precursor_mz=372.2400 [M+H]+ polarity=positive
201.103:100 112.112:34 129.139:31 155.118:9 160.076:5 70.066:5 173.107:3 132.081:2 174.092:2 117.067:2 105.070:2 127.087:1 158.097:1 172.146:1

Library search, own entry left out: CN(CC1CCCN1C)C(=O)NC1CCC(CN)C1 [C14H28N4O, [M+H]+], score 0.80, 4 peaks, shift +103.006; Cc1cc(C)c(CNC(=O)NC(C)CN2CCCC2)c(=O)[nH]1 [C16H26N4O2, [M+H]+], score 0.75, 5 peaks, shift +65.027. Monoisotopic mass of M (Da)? 371.2321. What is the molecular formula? C20H29N5O2. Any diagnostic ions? 70.066 = pyrrolinium (proline/pyrrolidine immonium). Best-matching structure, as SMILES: CCCN1CCC(NC(=O)NC(C)c2ccc(-n3c(C)c[nH]c3=O)cc2)C1. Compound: 1-{1-[4-(5-methyl-2-oxo-2,3-dihydro-1H-imidazol-1-yl)phenyl]ethyl}-3-(1-propylpyrrolidin-3-yl)urea. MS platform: Bruker timsTOF Pro 2. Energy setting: 40 eV. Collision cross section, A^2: 186.8.
